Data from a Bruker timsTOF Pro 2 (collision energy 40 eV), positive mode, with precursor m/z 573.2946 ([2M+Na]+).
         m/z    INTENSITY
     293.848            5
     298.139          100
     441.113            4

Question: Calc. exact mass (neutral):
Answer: 275.1521
Question: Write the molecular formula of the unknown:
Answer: C16H21NO3
